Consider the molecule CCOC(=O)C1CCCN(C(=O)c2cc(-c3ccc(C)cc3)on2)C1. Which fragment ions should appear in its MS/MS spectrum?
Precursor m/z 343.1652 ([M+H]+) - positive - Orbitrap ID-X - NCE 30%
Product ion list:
HIGH:
94.0650; 297.1236
MID:
204.0656; 156.1018; 138.0549; 112.0756; 269.1286; 119.0490; 128.0705; 84.0806; 241.1337; 156.0654; 110.0600
LOW:
67.0541; 343.1647; 113.0596
